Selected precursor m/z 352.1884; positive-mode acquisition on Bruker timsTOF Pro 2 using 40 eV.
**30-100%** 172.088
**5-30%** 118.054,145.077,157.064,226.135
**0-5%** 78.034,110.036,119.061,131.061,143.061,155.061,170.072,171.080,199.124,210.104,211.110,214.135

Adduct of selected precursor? [M+H]+. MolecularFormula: C18H21N7O. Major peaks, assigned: 226.135 C14H16N3+; 172.088 C10H10N3+; 145.077 C9H9N2+; 118.054 C7H6N2+; 110.036 C4H4N3O+. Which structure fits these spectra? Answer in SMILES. Cn1cnc(C(=O)N2Cc3cnn(-c4ccccn4)c3CC(C)(C)C2)n1.
